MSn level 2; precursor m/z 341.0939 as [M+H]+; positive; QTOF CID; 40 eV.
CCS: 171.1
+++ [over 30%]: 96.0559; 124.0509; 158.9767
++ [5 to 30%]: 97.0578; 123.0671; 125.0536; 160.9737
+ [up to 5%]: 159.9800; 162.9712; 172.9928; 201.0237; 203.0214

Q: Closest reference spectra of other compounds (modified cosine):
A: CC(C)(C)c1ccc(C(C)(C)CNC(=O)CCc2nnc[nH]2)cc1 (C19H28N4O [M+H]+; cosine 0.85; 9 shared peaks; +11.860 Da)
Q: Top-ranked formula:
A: C15H18Cl2N4O
Q: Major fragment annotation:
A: 201.0237 C10H11Cl2+; 124.0509 C5H6N3O+; 123.0671 C5H7N4+; 96.0559 C4H6N3+
Q: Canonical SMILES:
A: CC(C)(CNC(=O)CCc1nnc[nH]1)c1ccc(Cl)c(Cl)c1
